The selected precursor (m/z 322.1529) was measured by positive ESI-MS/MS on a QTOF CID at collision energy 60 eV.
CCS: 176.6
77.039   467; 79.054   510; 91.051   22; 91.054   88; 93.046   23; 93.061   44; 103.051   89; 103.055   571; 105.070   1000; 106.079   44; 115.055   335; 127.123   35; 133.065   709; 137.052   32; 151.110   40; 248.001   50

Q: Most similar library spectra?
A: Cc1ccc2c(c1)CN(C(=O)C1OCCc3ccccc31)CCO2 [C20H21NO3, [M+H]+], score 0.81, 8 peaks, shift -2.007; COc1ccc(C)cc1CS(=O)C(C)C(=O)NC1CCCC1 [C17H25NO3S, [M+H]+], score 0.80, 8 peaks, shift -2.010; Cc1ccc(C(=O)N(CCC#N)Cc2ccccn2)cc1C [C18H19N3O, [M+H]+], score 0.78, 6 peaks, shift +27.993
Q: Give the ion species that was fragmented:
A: [M+Na]+
Q: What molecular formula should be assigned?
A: C17H21N3O2
Q: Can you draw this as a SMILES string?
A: n1conc1C1CCCCCN1C(=O)c1ccccc1CC
